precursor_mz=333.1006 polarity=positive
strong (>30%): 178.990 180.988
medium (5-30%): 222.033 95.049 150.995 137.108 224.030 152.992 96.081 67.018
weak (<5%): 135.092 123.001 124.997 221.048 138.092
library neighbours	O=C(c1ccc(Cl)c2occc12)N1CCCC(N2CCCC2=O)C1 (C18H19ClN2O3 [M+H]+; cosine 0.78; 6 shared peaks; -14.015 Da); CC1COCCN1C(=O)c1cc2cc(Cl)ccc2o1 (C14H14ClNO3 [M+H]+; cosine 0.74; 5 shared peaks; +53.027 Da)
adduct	[M+H]+
formula	C17H17ClN2O3
rdbe	10
smiles	O=C1CC2(CCC2)N(C(=O)c2ccc(Cl)c3occc23)CCN1
instrument	Bruker timsTOF Pro 2
collision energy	40 eV
ccs	173.1
